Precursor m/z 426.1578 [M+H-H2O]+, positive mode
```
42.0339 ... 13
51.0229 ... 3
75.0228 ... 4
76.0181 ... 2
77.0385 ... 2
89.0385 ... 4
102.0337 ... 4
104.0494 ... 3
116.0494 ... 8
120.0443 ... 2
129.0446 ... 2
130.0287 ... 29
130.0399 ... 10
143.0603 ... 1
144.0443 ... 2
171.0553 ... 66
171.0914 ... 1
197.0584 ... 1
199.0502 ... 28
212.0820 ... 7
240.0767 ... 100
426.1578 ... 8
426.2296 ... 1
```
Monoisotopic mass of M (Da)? 443.1594
Formula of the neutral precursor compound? C24H21N5O4
Note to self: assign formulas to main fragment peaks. 240.0767 C13H10N3O2+, 199.0502 C11H7N2O2+, 171.0553 C10H7N2O+, 130.0287 C8H4NO+, 42.0339 C2H4N+
Anyone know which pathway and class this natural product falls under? Alkaloids > Anthranilic acid alkaloids
Name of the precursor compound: Cottoquinazoline F
Annotation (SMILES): CC1NC2N(C1=O)c1ccccc1C21CC2C(=O)N(C)C(O1)c1nc3ccccc3c(=O)n12
Reported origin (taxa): Aspergillus fischeri
Which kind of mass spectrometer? Orbitrap ID-X, MSn scans merged into one pseudo-MS2
Collision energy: merged NCE 20/30/40/60
